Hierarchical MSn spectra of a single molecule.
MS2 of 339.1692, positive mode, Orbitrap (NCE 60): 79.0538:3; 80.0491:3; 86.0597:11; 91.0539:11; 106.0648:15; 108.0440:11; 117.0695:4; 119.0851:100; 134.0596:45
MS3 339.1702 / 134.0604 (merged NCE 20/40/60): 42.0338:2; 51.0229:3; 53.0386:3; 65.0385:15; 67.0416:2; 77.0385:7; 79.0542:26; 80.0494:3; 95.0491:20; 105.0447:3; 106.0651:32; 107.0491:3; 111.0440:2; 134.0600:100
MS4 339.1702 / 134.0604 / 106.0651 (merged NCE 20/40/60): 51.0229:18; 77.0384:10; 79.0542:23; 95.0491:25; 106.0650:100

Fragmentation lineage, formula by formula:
C20H23N2O3+, minus C12H15NO2 gives C8H8NO+, minus CO gives C7H8N+
Question: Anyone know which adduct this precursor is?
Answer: [M+H]+
Question: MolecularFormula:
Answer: C20H22N2O3
Question: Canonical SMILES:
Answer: CNC(=O)C1CN(C(=O)Cc2cc(C)ccc2C)c2ccccc2O1
